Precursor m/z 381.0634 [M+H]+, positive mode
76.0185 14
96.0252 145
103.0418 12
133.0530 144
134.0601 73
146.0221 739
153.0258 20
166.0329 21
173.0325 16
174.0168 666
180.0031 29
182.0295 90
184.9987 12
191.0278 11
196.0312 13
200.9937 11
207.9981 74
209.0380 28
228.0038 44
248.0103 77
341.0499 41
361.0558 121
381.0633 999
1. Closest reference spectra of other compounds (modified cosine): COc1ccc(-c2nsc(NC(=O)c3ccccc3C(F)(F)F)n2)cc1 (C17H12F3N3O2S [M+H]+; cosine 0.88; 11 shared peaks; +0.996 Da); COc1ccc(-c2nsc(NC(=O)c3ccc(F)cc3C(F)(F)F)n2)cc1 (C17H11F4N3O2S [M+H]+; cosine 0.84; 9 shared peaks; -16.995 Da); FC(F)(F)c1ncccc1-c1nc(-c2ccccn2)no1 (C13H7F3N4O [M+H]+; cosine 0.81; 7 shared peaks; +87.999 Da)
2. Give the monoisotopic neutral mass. 380.0555
3. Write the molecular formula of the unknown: C16H11F3N4O2S
4. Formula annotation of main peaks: 361.0558 C16H11F2N4O2S+; 341.0499 C16H10FN4O2S+; 174.0168 C7H3F3NO+; 146.0221 C6H3F3N+
5. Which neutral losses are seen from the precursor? FH (hydrogen fluoride) to 361.0558
6. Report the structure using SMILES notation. COc1ccc(-c2nsc(NC(=O)c3cccnc3C(F)(F)F)n2)cc1
7. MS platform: Bruker timsTOF Pro 2
8. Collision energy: 20/40/60 eV combined
9. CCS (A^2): 182.0
